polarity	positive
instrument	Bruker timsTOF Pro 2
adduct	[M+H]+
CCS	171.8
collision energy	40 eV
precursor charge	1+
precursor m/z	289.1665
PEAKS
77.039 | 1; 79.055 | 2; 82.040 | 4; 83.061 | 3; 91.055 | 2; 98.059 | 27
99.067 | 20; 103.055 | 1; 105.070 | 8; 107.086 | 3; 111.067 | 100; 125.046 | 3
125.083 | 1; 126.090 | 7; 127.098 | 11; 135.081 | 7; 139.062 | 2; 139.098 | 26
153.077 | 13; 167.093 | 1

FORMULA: C15H20N4O2
SMILES: C(C)n1nc(C)nc1NC(=O)COc1ccc(C)c(C)c1
